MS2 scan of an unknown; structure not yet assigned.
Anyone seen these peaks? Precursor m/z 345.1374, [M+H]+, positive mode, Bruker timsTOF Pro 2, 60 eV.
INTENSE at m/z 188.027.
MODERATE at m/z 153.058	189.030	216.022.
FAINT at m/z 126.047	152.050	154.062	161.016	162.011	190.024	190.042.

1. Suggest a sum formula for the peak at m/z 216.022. C12H7ClNO+
2. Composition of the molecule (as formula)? C19H21ClN2O2
3. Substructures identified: amide, alcohol, benzene ring, pyridine, pyrrolidine, aryl chloride
4. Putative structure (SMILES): CCC1(CO)CCCN1C(=O)c1cc(-c2ccccn2)ccc1Cl
